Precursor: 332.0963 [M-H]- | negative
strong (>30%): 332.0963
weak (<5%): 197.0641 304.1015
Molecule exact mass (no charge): 333.1035. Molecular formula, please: C17H19NO4S. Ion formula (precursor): C17H18NO4S-. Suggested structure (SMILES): CC(C)(C)c1ccc(S(=O)(=O)Nc2ccc3c(c2)OCO3)cc1. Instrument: Orbitrap ID-X. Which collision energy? NCE 20%.
